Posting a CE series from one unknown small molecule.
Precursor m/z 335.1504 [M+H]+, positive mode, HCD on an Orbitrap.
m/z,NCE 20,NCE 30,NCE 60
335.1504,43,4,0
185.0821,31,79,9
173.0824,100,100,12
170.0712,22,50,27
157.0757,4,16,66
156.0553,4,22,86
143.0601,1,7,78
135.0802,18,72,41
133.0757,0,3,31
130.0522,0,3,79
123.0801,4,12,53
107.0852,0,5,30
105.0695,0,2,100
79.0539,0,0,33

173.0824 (C9H9N4+) rules the low-energy spectrum, and 105.0695 (C8H9+) rules the high-energy one.
Exercise: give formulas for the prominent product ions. 185.0821 C10H9N4+; 173.0824 C9H9N4+; 157.0757 C10H9N2+; 156.0553 C9H6N3+; 143.0601 C9H7N2+; 135.0802 C9H11O+; 130.0522 C8H6N2+; 123.0801 C8H11O+
Composition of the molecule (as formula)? C19H18N4O2
SMILES: Cc1cc(C)cc(OCC(=O)NN=Cc2cnc3ccccc3n2)c1
Name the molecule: 2-(3,5-dimethylphenoxy)-N'-(2-quinoxalinylmethylene)acetohydrazide
